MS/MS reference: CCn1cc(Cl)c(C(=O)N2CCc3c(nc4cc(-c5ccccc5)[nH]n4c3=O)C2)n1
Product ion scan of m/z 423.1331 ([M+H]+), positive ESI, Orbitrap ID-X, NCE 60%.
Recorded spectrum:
+++ (30-100%): 128.9850 / 157.0162 / 175.0270. ++ (5-30%): 146.9956. + (0-5%): 72.9839 / 222.1029 / 265.1084.
